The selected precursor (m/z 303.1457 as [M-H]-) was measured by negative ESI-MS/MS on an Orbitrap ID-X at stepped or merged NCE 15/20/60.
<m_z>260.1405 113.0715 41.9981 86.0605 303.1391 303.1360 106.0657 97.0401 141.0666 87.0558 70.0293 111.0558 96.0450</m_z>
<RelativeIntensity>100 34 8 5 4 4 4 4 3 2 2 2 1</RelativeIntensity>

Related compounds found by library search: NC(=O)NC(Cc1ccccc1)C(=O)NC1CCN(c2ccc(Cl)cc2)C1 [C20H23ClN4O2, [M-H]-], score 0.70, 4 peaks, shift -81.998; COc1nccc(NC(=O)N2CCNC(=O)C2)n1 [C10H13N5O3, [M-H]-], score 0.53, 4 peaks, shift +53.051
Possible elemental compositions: C13H22F2N4S (-1.1 ppm), C15H20N4O3 (-1.9 ppm), C14H24O7 (+2.5 ppm); 12 CHNOPSFCl formulas within 5 ppm
State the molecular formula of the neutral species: C15H20N4O3
Which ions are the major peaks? 260.1405 C14H18N3O2-; 113.0715 C5H9N2O-; 106.0657 C7H8N-; 97.0401 C4H5N2O-; 86.0605 C4H8NO-; 41.9981 CNO-
Losses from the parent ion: CHNO (isocyanic acid) to 260.1405
Inferred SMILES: Cc1ccc(N2CCC(NC(=O)C(C)NC(N)=O)C2=O)cc1
